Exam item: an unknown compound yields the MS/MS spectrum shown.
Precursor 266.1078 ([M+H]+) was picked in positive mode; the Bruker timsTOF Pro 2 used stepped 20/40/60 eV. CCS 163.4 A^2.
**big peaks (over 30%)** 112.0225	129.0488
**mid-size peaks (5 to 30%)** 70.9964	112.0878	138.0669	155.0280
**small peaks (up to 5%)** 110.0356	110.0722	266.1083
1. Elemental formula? C11H15N5OS
2. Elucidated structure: CCn1cc(NC(=O)NCc2csc(C)n2)cn1
